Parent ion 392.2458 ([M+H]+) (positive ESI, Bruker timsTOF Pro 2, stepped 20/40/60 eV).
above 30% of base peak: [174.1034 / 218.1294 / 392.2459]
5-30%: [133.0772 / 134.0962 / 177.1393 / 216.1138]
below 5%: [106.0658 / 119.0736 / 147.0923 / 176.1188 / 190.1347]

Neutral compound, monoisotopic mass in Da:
391.2372
Formula, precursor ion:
C23H30N5O+
List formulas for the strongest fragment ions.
218.1294 C12H16N3O+, 177.1393 C11H17N2+, 174.1034 C10H12N3+
State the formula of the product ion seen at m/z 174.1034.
C10H12N3+
Loss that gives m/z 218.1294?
C11H14N2
Which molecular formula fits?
C23H29N5O
Calculate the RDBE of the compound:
12
Groups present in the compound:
amide, aniline nitrogen, benzene ring, piperazine, pyrazole, pyrimidine
Molecular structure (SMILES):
c1(N2CCN(C(=O)CCc3c(C)nc4cc(C)nn4c3C)CC2)ccccc1C
